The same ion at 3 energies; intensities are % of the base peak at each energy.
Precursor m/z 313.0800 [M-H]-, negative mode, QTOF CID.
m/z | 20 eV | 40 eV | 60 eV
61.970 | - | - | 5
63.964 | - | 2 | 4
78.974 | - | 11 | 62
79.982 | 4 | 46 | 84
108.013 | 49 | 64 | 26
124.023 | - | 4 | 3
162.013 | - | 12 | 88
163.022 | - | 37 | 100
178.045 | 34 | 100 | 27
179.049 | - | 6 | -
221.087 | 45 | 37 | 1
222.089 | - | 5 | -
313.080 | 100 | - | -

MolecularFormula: C12H18N4O2S2. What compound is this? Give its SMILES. CCc1cc2c(NCCNS(=O)(=O)CC)ncnc2s1.
